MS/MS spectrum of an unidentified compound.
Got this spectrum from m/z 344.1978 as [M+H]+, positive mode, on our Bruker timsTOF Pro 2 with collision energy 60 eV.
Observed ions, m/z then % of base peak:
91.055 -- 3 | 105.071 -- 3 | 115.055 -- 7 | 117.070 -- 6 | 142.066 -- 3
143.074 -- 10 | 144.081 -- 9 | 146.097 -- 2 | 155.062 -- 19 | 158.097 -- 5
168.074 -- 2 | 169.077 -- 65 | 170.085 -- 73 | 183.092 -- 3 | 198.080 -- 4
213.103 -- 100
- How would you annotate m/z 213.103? C13H13N2O+
- Which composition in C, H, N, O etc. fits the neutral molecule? C19H25N3O3
- Propose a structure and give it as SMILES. Cc1cc(C)cc(-n2nc(C(=O)NC3(CO)CCOCC3)cc2C)c1
